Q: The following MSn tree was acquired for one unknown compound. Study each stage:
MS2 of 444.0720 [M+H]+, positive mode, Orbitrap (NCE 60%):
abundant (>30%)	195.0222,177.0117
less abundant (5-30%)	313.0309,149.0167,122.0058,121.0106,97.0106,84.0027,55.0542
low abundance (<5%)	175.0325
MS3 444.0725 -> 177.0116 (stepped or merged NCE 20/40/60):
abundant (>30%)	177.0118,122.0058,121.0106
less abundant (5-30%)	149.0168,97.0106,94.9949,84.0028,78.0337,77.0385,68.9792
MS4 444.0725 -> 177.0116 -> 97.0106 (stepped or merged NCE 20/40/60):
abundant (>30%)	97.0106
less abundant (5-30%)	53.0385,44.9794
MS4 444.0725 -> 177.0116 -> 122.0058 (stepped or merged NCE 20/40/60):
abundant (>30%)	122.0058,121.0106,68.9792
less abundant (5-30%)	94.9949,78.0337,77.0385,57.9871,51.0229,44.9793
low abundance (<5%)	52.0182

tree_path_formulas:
C17H22N3O5S3+ -(C9H17NO4S2)-> C8H5N2OS+ -(C2HNO)-> C6H4NS+
1. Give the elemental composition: C17H21N3O5S3
2. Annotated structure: CN(C(=O)c1cc(-c2cccs2)n(C2CCS(=O)(=O)C2)n1)C1CCS(=O)(=O)C1
